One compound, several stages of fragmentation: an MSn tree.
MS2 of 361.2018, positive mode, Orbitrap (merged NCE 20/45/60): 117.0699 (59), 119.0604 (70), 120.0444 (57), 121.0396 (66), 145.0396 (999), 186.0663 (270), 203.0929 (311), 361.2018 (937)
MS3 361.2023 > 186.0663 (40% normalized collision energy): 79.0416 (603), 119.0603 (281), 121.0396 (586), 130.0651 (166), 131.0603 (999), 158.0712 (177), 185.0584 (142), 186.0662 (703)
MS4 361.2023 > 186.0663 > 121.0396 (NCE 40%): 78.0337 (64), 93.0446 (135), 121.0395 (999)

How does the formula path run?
C22H25N4O+ -(C12H17N)-> C10H8N3O+
ADDUCT	[M+H]+
FORMULA	C22H24N4O
SMILES	Cc1c(C(=O)NC(C)c2ccc3c(c2)CCCC3)cnn1-c1ccncc1
